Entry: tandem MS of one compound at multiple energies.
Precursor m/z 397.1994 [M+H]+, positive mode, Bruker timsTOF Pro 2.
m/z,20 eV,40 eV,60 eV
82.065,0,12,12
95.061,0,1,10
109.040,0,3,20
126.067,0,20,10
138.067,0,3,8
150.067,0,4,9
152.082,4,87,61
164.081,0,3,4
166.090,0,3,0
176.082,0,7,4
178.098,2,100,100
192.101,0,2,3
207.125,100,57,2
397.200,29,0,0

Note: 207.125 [C10H15N4O+] is the top peak at low CE, replaced by 178.098 [C9H12N3O+] once the energy is high.
Which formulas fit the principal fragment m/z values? 207.125 C10H15N4O+; 178.098 C9H12N3O+; 152.082 C7H10N3O+; 126.067 C5H8N3O+; 109.040 C5H5N2O+; 82.065 C5H8N+
Based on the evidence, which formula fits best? C20H24N6O3
Structure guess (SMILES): CCOc1ccc(-c2noc(CN3CCN(c4nccc(OC)n4)CC3)n2)cc1
Common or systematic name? 2-(4-{[3-(4-ethoxyphenyl)-1,2,4-oxadiazol-5-yl]methyl}piperazin-1-yl)-4-methoxypyrimidine
